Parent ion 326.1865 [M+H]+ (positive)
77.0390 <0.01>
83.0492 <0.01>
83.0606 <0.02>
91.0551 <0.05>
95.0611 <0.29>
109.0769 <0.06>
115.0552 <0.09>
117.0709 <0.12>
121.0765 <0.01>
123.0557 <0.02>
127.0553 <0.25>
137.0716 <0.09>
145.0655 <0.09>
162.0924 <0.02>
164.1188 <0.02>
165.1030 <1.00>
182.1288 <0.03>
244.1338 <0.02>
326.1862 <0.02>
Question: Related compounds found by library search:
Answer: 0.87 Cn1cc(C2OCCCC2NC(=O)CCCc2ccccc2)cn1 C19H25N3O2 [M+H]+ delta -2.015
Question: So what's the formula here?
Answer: C19H23N3O2
Question: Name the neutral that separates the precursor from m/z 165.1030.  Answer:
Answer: C10H11NO
Question: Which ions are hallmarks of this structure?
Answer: 91.0551 = benzyl/tropylium
Question: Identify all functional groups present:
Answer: amide; benzene ring; pyrazole
Question: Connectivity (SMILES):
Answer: Cn1cc(C2OCCCC2NC(=O)C2CC2c2ccccc2)cn1
Question: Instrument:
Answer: Bruker timsTOF Pro 2
Question: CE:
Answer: stepped 20/40/60 eV
Question: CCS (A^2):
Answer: 185.0
